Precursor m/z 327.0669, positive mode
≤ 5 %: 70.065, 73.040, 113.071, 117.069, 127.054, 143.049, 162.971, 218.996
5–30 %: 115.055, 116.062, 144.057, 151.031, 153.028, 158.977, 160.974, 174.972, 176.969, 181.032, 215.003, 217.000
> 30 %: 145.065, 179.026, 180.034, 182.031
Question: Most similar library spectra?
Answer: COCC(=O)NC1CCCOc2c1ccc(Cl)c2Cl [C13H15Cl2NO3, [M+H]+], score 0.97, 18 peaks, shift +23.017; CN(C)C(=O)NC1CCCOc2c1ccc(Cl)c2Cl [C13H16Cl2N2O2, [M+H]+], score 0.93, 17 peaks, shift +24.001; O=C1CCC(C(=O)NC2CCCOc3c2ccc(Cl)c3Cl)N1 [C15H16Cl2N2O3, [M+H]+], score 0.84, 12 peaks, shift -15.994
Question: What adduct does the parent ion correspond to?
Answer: [M+H]+
Question: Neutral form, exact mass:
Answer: 326.0589
Question: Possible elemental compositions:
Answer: C15H16Cl2N2O2 (+2.3 ppm), C17H12FN2O2P (-7.4 ppm), C11H20ClN2O3PS (-7.5 ppm), C15H11N4O3P (+8.4 ppm), C13H15Cl2F3N2 (+9.8 ppm); 104 CHNOPSFCl formulas within 10 ppm
Question: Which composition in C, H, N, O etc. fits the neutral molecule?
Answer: C15H16Cl2N2O2
Question: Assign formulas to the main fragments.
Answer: 179.026 C10H8ClO+, 158.977 C7H5Cl2+, 145.065 C10H9O+
Question: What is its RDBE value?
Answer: 8
Question: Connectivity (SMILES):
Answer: C#CCCNC(=O)NC1CCCOc2c1ccc(Cl)c2Cl
Question: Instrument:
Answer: Bruker timsTOF Pro 2
Question: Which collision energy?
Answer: 40 eV
Question: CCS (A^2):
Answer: 172.1
